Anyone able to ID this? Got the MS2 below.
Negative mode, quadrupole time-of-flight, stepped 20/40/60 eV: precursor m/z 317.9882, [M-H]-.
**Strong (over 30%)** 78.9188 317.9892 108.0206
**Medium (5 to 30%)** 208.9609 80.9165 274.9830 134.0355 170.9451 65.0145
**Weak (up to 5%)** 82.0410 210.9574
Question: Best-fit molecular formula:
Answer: C13H10BrN3O2
Question: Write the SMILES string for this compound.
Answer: O=C(Nc1cc[nH]n1)C1=Cc2cc(Br)ccc2OC1
